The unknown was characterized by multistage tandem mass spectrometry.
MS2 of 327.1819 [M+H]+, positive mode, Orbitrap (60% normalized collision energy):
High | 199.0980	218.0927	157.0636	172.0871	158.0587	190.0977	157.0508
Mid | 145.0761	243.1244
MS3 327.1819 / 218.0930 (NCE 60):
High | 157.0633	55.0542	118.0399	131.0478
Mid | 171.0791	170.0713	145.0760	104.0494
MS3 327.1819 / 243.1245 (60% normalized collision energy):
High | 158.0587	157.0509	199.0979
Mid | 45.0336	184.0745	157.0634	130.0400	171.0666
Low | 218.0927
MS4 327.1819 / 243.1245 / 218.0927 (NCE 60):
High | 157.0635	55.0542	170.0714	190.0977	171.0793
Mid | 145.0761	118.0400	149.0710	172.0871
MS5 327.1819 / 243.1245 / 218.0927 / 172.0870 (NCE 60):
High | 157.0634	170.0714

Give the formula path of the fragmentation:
C18H23N4O2+, minus C5H8O gives C13H15N4O+
Q: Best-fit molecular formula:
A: C18H22N4O2
Q: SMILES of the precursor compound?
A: O=C(c1ccnc2nc(CC3CC3)[nH]c12)N1CCOCC12CCC2
